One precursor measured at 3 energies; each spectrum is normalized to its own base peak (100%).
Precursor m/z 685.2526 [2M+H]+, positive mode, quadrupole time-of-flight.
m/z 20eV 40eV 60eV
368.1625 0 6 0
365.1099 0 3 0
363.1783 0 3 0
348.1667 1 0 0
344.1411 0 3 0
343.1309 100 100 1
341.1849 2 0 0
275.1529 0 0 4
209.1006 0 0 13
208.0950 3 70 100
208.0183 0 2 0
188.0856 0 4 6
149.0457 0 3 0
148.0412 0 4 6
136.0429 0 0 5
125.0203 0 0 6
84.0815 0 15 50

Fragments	208.0950 C9H13F3NO+; 84.0815 C5H10N+
Formula	C13H21F3N2O3S
Name	4,4,4-trifluoro-1-[4-(pyrrolidine-1-sulfonyl)piperidin-1-yl]butan-1-one
Smiles	O=C(CCC(F)(F)F)N1CCC(S(=O)(=O)N2CCCC2)CC1
